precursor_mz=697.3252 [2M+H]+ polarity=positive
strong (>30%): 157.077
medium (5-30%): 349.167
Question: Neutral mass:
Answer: 348.1586
Question: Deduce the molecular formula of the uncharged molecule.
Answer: C20H20N4O2
Question: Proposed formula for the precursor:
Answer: C40H41N8O4+
Question: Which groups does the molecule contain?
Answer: amide; benzene ring; pyridine; pyrazole
Question: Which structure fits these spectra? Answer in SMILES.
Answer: O=C(NCc1ccc(-n2cccn2)cc1)c1cc2c([nH]c1=O)CCCC2
Question: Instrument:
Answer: Bruker timsTOF Pro 2
Question: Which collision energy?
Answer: 40 eV
Question: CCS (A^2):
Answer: 253.5
